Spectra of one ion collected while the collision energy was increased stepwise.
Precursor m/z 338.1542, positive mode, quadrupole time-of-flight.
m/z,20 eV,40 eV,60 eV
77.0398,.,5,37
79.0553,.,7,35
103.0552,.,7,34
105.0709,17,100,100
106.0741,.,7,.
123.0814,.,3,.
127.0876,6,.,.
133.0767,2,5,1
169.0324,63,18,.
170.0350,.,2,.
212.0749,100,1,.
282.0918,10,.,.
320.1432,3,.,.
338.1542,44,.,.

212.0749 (C10H14NO2S+) is most intense at low collision energy but is overtaken by 105.0709 (C8H9+) at high collision energy.
Adduct	[M+H]+
Fragments	212.0749 C10H14NO2S+; 169.0324 C8H9O2S+; 105.0709 C8H9+; 103.0552 C8H7+; 77.0398 C6H5+
Formula	C16H23N3O3S
Smiles	Cc1ccc(S(=O)(=O)NC(C)c2nc(C(C)(C)C)no2)cc1C
